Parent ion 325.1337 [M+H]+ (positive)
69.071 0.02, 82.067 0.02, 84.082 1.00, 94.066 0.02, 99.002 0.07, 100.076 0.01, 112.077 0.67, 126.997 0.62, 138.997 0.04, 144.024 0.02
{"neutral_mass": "324.1256", "formula": "C14H20N4O3S", "smiles": "CCCC(=O)N1CCCC(C(=O)Nc2nc(C(N)=O)cs2)C1", "instrument": "Bruker timsTOF Pro 2", "collision_energy": "60 eV", "ccs": "172.6"}
